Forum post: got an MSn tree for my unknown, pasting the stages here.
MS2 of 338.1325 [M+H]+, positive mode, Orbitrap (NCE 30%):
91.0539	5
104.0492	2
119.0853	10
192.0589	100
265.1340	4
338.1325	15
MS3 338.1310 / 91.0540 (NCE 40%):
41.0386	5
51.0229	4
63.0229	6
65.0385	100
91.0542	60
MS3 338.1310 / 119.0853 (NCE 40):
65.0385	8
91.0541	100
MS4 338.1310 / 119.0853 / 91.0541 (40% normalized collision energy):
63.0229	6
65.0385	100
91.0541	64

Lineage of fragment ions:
C19H20N3OS+, minus C12H13N3OS gives C7H7+
C19H20N3OS+, minus C10H9N3OS gives C9H11+, minus C2H4 gives C7H7+
- Elemental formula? C19H19N3OS
- Tentative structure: CCC(C(=O)N(C)c1nnc(-c2ccccc2)s1)c1ccccc1
- Compound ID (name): N-methyl-2-phenyl-N-(5-phenyl-1,3,4-thiadiazol-2-yl)butanamide
